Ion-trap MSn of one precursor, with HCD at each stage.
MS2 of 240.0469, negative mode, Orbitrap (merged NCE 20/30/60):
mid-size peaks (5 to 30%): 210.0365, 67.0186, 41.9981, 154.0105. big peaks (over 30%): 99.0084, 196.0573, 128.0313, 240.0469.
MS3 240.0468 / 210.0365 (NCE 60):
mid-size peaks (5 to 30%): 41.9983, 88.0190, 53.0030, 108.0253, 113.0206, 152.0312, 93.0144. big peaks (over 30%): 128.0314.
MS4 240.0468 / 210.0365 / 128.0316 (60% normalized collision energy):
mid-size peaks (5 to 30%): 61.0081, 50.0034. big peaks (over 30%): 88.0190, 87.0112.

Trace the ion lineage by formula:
C11H8F2NO3-, minus CH2O gives C10H6F2NO2-, minus C4H2O2 gives C6H4F2N-
1. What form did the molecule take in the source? [M-H]-
2. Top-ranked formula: C11H9F2NO3
3. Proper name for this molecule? 1-(3,4-difluorophenyl)-5-oxopyrrolidine-3-carboxylic acid
4. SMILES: O=C(O)C1CC(=O)N(c2ccc(F)c(F)c2)C1
